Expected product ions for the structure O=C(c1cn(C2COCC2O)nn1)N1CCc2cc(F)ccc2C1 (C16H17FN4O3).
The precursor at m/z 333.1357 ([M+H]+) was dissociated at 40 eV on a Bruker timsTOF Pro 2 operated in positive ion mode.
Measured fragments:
69.0337 17
70.0285 13
80.0489 8
82.0294 6
82.0646 8
123.0594 7
133.0466 5
135.0612 15
142.0650 55
148.0571 7
150.0722 100
152.0851 6
156.0658 47
159.0589 7
160.0540 10
174.0720 9
Collision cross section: 178.2
